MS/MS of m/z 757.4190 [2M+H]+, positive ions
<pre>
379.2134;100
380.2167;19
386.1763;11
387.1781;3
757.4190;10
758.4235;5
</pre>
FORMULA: C22H26N4O2
INSTRUMENT: Bruker timsTOF Pro 2
COLLISION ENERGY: 20 eV
CCS: 269.5
